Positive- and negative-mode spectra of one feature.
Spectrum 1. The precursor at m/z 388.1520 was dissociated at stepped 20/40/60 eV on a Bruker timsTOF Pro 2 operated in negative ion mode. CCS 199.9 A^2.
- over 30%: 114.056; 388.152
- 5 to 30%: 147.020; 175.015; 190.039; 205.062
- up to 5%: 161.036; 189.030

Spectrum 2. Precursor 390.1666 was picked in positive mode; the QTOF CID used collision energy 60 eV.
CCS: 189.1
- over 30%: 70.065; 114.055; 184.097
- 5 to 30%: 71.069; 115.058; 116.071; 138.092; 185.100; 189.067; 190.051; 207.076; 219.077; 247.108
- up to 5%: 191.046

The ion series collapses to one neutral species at 389.1593 from 388.1520 as [M-H]-; 389.1593 from 390.1666 as [M+H]+.
{"formula": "C19H23N3O6", "fragments": "from the [M+H]+ precursor, 189.067 C10H9N2O2+; 184.097 C9H14NO3+; 116.071 C5H10NO2+; 114.055 C5H8NO2+; 70.065 C4H8N+", "smiles": "COc1cc2ncn(CCCC(=O)N3CCCC3C(=O)O)c(=O)c2cc1OC"}
